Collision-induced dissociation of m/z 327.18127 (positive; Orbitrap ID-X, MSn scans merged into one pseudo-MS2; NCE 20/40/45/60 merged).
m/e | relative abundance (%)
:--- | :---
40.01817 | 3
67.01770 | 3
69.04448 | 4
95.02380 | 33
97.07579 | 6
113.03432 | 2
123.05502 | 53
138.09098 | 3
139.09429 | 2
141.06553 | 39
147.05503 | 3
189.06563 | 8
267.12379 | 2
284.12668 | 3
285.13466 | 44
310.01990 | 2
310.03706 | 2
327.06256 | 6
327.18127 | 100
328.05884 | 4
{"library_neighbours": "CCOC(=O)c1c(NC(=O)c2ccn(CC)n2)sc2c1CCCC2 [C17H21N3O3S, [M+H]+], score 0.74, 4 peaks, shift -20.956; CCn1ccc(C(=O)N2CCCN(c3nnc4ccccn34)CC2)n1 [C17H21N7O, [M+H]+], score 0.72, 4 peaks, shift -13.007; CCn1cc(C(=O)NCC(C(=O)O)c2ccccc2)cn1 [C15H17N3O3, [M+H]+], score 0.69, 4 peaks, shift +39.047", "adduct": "[M+H]+", "neutral_mass": "326.1743", "formula": "C18H22N4O2", "fragments": "285.13466 C15H17N4O2+, 189.06563 C10H9N2O2+, 123.05502 C6H7N2O+, 97.07579 C5H9N2+, 95.02380 C4H3N2O+", "groups": "amide, lactam, benzene ring, pyrazole", "smiles": "CCCN1C(=O)CCc2cc(NC(=O)c3ccn(CC)n3)ccc21", "name": "1-ETHYL-N-(2-OXO-1-PROPYL-1,2,3,4-TETRAHYDROQUINOLIN-6-YL)-1H-PYRAZOLE-3-CARBOXAMIDE"}
